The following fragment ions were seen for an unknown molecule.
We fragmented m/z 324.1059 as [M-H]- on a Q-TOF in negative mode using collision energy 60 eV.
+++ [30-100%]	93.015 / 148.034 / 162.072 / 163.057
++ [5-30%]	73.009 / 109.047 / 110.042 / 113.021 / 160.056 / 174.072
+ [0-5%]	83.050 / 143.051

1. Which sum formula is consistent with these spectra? C16H17F2NO4
2. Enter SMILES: O=C(O)C1CC1C(=O)NC1(c2ccc(F)cc2F)CCOCC1
